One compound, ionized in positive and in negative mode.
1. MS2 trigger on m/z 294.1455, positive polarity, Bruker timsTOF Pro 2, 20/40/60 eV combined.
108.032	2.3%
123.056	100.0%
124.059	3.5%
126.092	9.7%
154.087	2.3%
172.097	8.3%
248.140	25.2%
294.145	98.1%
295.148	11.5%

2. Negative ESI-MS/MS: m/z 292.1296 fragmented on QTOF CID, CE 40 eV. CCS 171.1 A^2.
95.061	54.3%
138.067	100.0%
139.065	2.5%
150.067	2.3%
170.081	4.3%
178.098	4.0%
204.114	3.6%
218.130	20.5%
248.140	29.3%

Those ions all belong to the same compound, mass 293.1382 from 294.1455 as [M+H]+, 293.1369 from 292.1296 as [M-H]-.
formula	C14H19N3O4
fragments	from the [M+H]+ precursor, 248.140 C13H18N3O2+; 172.097 C8H14NO3+; 126.092 C7H12NO+; 123.056 C6H7N2O+
smiles	c1c(C(=O)N2CC3COCCC3(C(=O)O)C2)n[nH]c1CC
name	(3aS,7aS)-2-(5-ethyl-1H-pyrazole-3-carbonyl)-octahydropyrano[3,4-c]pyrrole-7a-carboxylic acid
